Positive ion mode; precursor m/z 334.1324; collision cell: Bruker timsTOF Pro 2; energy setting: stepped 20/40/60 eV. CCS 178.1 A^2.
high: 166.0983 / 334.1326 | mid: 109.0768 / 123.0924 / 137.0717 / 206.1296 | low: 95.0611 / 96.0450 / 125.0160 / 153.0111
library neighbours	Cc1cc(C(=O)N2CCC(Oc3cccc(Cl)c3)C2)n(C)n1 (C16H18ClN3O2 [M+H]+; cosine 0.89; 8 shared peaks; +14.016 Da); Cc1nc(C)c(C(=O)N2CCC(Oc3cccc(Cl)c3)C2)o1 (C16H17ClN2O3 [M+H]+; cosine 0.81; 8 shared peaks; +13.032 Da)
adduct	[M+H]+
formula	C17H20ClN3O2
precursor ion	C17H21ClN3O2+
groups	amide; benzene ring; pyrrolidine; pyrazole; aryl chloride
smiles	CCc1cc(C(=O)N2CCC(Oc3ccccc3Cl)C2)n(C)n1
